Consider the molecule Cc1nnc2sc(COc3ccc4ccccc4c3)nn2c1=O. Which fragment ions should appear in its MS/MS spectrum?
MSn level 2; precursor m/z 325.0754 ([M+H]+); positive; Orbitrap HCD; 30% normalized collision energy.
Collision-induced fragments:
|| Mass || Relative intensity ||
|| 182.0257 || 100 ||
|| 144.0568 || 33 ||
|| 182.0600 || 26 ||
|| 325.0755 || 9 ||
|| 144.0224 || 7 ||
|| 154.0306 || 5 ||
|| 297.0817 || 3 ||
|| 157.0646 || 3 ||
|| 69.0080 || 3 ||
|| 131.0601 || 3 ||
|| 72.9977 || 2 ||
|| 57.9869 || 2 ||
